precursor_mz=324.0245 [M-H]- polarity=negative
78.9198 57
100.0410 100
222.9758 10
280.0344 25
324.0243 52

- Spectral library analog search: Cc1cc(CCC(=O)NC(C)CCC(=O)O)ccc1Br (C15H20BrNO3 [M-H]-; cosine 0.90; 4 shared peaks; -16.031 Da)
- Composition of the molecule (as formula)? C14H16BrNO3
- Double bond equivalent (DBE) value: 7
- Predicted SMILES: Cc1cc(CCC(=O)NC2(C(=O)O)CC2)ccc1Br
- Instrument: Bruker timsTOF Pro 2
- Which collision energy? stepped 20/40/60 eV
- Collision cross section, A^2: 171.8
